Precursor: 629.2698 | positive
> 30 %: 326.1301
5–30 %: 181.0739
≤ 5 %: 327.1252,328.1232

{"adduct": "[2M+Na]+", "neutral_mass": "303.1405", "formula": "C16H21N3OS", "fragments": "326.1301 C16H21N3NaOS+; 181.0739 C10H10N2Na+", "smiles": "CCN(CC)C(=O)CSc1nccn1-c1cccc(C)c1", "name": "N,N-diethyl-2-{[1-(3-methylphenyl)-1H-imidazol-2-yl]sulfanyl}acetamide", "instrument": "Bruker timsTOF Pro 2", "collision_energy": "stepped 20/40/60 eV", "ccs": "257.3"}
